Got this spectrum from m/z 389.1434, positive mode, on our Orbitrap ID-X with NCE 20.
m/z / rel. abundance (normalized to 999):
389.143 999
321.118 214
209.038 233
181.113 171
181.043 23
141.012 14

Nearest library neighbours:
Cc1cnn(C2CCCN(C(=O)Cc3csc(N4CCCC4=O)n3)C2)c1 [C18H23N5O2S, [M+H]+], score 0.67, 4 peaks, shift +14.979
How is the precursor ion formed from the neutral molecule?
[M+H]+
Which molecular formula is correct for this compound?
C19H21FN4O2S
SMILES:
O=C(Nc1nc(CC(=O)N2CCN(c3ccc(F)cc3)CC2)cs1)C1CC1
